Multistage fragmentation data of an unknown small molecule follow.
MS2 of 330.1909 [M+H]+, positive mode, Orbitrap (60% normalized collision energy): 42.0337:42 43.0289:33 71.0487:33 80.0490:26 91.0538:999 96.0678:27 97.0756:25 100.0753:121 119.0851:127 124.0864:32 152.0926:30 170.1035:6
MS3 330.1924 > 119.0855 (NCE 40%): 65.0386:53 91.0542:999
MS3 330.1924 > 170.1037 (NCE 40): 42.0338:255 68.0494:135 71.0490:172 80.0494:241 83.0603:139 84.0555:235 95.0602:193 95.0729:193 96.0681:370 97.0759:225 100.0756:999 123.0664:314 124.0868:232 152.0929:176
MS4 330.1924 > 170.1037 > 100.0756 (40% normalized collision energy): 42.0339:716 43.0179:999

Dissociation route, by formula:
C17H24N5O2+ -(C8H13N5O2)-> C9H11+
C17H24N5O2+ -(C11H12O)-> C6H12N5O+ -(CH2N4)-> C5H10NO+
{"formula": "C17H23N5O2", "smiles": "CCC(CC(=O)N1CCC(O)(c2nn[nH]n2)CC1)c1ccccc1"}
